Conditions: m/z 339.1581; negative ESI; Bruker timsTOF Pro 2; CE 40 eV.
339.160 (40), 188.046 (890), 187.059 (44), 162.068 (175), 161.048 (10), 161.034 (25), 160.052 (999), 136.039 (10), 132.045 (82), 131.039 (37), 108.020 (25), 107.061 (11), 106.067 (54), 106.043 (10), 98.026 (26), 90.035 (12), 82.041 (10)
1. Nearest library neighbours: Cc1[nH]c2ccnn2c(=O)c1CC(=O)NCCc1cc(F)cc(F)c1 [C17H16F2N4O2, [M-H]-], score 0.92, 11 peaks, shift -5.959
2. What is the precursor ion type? [M-H]-
3. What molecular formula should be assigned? C17H20N6O2
4. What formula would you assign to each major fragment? 188.046 C9H6N3O2-, 162.068 C8H8N3O-, 160.052 C8H6N3O-, 106.067 C7H8N-
5. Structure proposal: Cc1cccc(NCCNC(=O)Cc2c(C)[nH]c3ccnn3c2=O)n1
